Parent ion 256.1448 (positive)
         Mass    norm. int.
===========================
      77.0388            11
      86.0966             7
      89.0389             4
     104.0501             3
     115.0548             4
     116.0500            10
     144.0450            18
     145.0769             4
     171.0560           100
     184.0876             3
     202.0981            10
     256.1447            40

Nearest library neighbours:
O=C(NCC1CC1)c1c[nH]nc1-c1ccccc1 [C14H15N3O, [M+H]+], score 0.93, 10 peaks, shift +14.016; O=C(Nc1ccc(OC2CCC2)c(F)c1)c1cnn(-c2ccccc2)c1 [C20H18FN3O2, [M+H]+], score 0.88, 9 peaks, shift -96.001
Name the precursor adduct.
[M+H]+
So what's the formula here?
C15H17N3O
Major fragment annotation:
202.0981 C11H12N3O+, 171.0560 C10H7N2O+, 77.0388 C6H5+
Which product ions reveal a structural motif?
77.0388 = phenyl
Detected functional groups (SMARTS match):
amide, benzene ring, pyrazole
SMILES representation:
CN(CC1CC1)C(=O)c1c[nH]nc1-c1ccccc1
Instrument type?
Bruker timsTOF Pro 2
Which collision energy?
20/40/60 eV combined
Collision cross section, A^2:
158.4
